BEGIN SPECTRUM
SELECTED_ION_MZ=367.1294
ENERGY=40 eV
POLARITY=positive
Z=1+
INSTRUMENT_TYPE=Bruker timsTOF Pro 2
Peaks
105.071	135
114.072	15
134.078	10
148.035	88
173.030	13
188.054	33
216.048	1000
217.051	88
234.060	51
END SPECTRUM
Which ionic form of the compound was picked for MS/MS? [M+H]+. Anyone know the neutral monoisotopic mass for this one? 366.1214. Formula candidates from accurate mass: C21H22N2S2 (-0.9 ppm), C18H20F2N2O2S (+2.1 ppm), C15H18F4N2O4 (+5.1 ppm), C12H21Cl2FN8 (-7.9 ppm); 121 CHNOPSFCl formulas within 10 ppm. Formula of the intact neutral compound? C18H20F2N2O2S. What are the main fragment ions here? 105.071 C5H10FO+. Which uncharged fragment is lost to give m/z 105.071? C13H11FN2OS. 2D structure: Cc1ccc(Cc2nc(C(=O)N3CCC(O)(C(F)F)CC3)cs2)cc1.
